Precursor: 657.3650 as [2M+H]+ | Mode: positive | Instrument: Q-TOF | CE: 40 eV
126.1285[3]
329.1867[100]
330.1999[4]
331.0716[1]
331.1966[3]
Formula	C19H24N2O3
Fragments	329.1867 C19H25N2O3+, 126.1285 C8H16N+
Smiles	n1(CC(=O)N2CCC(CO)(CCC)C2)ccc(=O)c2ccccc21
Name	1-{2-[3-(hydroxymethyl)-3-propylpyrrolidin-1-yl]-2-oxoethyl}-1,4-dihydroquinolin-4-one
